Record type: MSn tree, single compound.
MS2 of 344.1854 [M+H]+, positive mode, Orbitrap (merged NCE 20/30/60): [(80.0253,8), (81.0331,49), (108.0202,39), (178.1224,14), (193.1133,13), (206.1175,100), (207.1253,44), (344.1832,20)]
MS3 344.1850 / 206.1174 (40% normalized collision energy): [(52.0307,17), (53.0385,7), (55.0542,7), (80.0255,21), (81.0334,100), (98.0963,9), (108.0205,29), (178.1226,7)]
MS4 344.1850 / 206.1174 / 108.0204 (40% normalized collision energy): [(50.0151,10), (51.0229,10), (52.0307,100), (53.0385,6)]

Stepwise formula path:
C20H26NO4+, minus C8H10O2 gives C12H16NO2+, minus C6H12N gives C6H4O2+
FORMULA	C20H25NO4
SMILES	CCOc1ccc(OCc2ccc(C(=O)N3CCC(C)CC3)o2)cc1
